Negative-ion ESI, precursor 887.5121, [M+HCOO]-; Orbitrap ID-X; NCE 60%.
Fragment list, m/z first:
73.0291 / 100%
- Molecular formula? C43H74N2O14
- Assigned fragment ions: 73.0291 C3H5O2-
- Ring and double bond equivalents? 8
- What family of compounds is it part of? Organic oxygen compounds > Organooxygen compounds > Carbohydrates and carbohydrate conjugates
- Chemical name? Spiramycin
- Can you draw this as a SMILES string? O=CCC1CC(C)C(OC2CCC(N(C)C)C(C)O2)C=CC=CCC(C)OC(=O)CC(O)C(OC)C1OC1OC(C)C(OC2CC(C)(O)C(O)C(C)O2)C(N(C)C)C1O
- Organisms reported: Streptomyces ambofaciens, Streptomyces albofaciens
